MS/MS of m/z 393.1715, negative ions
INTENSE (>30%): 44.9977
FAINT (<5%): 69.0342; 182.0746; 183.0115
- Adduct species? [M+HCOO]-
- Predicted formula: C16H24N6OS
- Which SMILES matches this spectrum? Cn1ncnc1C1(O)CCN(c2nc(C3CCCCC3)ns2)CC1
- Instrument: Orbitrap ID-X
- Energy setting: NCE 60
